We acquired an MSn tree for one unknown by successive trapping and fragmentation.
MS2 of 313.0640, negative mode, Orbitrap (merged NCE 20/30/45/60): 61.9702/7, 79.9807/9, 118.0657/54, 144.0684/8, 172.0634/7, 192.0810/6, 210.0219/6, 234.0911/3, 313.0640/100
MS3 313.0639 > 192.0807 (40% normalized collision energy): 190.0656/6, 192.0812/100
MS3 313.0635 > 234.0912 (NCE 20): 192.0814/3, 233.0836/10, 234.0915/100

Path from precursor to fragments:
C16H13N2O3S- -(C2H3NO3S)-> C14H10N-
C16H13N2O3S- -(HNO2S)-> C16H12NO-
Note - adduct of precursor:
[M-H]-
Which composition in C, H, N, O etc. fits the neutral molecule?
C16H14N2O3S
Which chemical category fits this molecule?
Benzene and substituted derivatives / Benzenesulfonamides
Top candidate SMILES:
Cc1onc(-c2ccccc2)c1-c1ccc(S(N)(=O)=O)cc1
Name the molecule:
Valdecoxib
